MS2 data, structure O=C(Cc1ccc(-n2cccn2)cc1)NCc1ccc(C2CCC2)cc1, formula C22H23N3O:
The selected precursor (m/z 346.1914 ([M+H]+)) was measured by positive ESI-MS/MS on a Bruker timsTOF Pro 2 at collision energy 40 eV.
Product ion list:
high, > 30 % | 117.0704
mid, 5–30 % | 91.0543, 104.0625, 115.0547, 145.1018
low, ≤ 5 % | 130.0784, 157.0769, 185.0717
